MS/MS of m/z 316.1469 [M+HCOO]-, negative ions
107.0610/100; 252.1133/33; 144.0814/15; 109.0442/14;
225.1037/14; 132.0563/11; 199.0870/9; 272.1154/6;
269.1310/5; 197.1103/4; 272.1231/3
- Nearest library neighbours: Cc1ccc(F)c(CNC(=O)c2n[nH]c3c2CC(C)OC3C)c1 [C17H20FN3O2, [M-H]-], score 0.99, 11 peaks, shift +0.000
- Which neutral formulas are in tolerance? C8H22FN5O2S (+3.2 ppm), C13H19F2N3O (-3.4 ppm), C8H17N9O2 (-6.7 ppm), C11H24F2NO2P (-9.5 ppm); 11 CHNOPSFCl formulas within 10 ppm
- Predicted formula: C13H19F2N3O
- Main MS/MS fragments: 107.0610 C6H7N2-
- How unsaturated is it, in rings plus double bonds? 5
- Which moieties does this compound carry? amide; pyrazole
- SMILES: Cc1cc(C)n(C(C)C(=O)N(CC(F)F)C2CC2)n1
- Instrument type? Bruker timsTOF Pro 2
- Energy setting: 40 eV
- Collision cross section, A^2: 191.7
